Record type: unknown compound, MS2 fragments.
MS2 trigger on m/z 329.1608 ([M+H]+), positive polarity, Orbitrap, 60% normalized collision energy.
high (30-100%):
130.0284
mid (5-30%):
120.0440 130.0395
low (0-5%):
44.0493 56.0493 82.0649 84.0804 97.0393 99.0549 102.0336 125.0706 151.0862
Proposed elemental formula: C17H20N4O3. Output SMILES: COCCN1C(=O)NC2CN(C(=O)c3cccc(C#N)c3)CCC21.
